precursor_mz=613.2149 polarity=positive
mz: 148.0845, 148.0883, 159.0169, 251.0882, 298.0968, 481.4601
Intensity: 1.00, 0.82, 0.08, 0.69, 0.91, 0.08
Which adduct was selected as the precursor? [2M+Na]+. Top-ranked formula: C14H15F2N3O2. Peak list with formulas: 159.0169 C6H4N2NaO2+. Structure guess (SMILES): CCc1ccnc(-c2noc(C3CC(OC(F)F)C3)n2)c1. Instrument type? Bruker timsTOF Pro 2. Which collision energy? 60 eV. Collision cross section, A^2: 243.7.
